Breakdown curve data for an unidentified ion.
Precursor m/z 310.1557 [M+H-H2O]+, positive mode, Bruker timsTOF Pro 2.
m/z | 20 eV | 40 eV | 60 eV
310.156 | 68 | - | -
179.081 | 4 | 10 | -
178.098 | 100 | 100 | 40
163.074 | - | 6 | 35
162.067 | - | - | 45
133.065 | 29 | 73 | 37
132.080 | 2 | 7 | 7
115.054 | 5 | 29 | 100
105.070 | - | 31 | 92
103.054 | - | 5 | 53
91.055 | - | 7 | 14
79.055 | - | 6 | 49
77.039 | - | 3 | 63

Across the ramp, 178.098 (C9H12N3O+) is the base peak at the low end and 115.054 (C9H7+) at the high end.
Q: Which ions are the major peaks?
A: 179.081 C9H11N2O2+, 178.098 C9H12N3O+, 162.067 C8H8N3O+, 133.065 C9H9O+, 115.054 C9H7+, 105.070 C8H9+, 103.054 C8H7+, 91.055 C7H7+
Q: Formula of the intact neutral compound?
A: C18H21N3O3
Q: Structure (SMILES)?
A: CCc1n[nH]c(=O)c(C(=O)NC2c3ccccc3CC2O)c1CC
